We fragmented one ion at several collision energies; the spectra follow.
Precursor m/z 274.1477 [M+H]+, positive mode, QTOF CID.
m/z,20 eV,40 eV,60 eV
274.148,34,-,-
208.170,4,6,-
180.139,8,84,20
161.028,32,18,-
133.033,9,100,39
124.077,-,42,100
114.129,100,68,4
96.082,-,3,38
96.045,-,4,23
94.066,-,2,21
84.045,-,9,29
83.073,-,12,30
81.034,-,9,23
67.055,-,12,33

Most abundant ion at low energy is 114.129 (C7H16N+); at high energy it is 124.077 (C7H10NO+).
fragments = 180.139 C11H18NO+, 161.028 C6H9O3S+, 133.033 C5H9O2S+, 124.077 C7H10NO+, 114.129 C7H16N+, 96.082 C6H10N+, 96.045 C5H6NO+, 94.066 C6H8N+
formula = C13H23NO3S
smiles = CC(C)CN(C(=O)CC1CCS(=O)(=O)C1)C1CC1
